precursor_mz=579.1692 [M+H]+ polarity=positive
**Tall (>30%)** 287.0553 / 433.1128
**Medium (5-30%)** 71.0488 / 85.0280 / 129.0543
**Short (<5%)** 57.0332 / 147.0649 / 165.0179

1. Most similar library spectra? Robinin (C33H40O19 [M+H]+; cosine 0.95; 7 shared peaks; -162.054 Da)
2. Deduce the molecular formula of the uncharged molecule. C27H30O14
3. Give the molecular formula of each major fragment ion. 433.1128 C21H21O10+; 287.0553 C15H11O6+; 129.0543 C6H9O3+; 85.0280 C4H5O2+; 71.0488 C4H7O+
4. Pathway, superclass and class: Shikimates and Phenylpropanoids > Flavonoids
5. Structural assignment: CC1OC(Oc2cc(O)c3c(=O)c(OC4OC(C)C(O)C(O)C4O)c(-c4ccc(O)cc4)oc3c2)C(O)C(O)C1O
6. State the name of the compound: Kaempferitrin
7. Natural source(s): Arabidopsis thaliana, Chenopodiastrum murale, Justicia spicigera, Humulus lupulus, among others
8. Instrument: Orbitrap ID-X
9. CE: merged NCE 15/20/60
